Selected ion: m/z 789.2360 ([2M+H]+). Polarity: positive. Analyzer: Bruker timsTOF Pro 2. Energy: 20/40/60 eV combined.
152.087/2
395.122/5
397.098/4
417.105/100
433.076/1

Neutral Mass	394.1140
Formula	C19H17F3N2O4
Fragments	395.122 C19H18F3N2O4+
Rdbe	11
Smiles	O=C(NCc1cc2c(cc1OC(F)F)OCO2)NC1CC1c1cccc(F)c1
